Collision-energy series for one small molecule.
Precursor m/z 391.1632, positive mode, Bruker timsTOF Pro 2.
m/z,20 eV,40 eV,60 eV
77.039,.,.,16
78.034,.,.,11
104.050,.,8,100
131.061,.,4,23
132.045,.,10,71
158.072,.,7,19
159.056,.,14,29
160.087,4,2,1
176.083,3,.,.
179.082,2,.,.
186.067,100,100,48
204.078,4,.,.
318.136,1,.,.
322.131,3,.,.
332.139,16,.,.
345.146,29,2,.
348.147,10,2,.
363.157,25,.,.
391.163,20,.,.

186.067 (C10H8N3O+) rules the low-energy spectrum, and 104.050 (C7H6N+) rules the high-energy one.
{"adduct": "[M+H]+", "formula": "C19H18N8O2", "smiles": "COc1ccc(NC(=O)c2ccc(-n3cncn3)cc2C)cc1-n1nnnc1C", "name": "N-[4-methoxy-3-(5-methyl-1H-1,2,3,4-tetrazol-1-yl)phenyl]-2-methyl-4-(1H-1,2,4-triazol-1-yl)benzamide"}
